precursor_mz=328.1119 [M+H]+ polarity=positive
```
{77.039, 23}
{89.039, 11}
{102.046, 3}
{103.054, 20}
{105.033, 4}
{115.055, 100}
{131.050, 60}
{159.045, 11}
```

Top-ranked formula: C17H17N3O2S
Assigned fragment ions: 159.045 C10H7O2+, 131.050 C9H7O+, 115.055 C9H7+, 103.054 C8H7+, 77.039 C6H5+
Any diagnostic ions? 77.039 = phenyl
Detected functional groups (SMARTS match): amide, benzene ring, piperazine, thiazole
Molecule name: 1-(2H-chromene-3-carbonyl)-4-(1,3-thiazol-2-yl)piperazine
Elucidated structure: c1csc(N2CCN(C(=O)C3=Cc4ccccc4OC3)CC2)n1
Which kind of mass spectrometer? Bruker timsTOF Pro 2
Collision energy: 60 eV
Collision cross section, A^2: 178.2
